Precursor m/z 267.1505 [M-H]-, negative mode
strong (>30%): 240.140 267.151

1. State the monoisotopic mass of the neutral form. 268.1576
2. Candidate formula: C17H20N2O
3. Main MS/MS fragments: 240.140 C16H18NO-
4. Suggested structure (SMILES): CC(C)(C#N)c1ccc(NC(=O)C2CC=CCC2)cc1
5. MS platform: Bruker timsTOF Pro 2
6. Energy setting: 20 eV
7. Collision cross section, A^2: 175.1
